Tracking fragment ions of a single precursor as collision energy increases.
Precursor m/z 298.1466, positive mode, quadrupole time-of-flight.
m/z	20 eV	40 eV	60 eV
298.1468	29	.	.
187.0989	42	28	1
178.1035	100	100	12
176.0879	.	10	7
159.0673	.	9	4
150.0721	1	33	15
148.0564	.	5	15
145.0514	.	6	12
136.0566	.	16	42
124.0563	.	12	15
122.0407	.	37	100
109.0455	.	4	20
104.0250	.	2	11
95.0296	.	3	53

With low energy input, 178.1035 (C11H13FN+) is the prominent product ion; with high energy input, 122.0407 (C7H5FN+) is.
Question: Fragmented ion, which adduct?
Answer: [M+H]+
Question: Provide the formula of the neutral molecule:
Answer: C16H16FN5
Question: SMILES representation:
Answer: N#Cc1cnc(NC2CCCN(c3ccccc3F)C2)cn1
